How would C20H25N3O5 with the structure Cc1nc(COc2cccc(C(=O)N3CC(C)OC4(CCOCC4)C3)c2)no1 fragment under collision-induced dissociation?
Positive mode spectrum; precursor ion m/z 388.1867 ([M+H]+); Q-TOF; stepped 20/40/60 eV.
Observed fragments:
92.0259(0.04); 92.0500(0.05) = C6H6N+; 93.0334(0.02) = C6H5O+; 97.0652(0.04) = C6H9O+; 106.0292(0.04) = C6H4NO+; 119.0611(0.05); 120.0447(0.06) = C7H6NO+; 130.0291(0.02) = C8H4NO+; 147.0559(0.08) = C8H7N2O+; 154.1232(0.06) = C9H16NO+; 217.0612(1.00) = C11H9N2O3+; 274.1195(0.03) = C14H16N3O3+; 275.1057(0.03); 292.1290(0.05) = C14H18N3O4+; 370.1762(0.05) = C20H24N3O4+; 388.1875(0.79) = C20H26N3O5+
CCS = 193.2
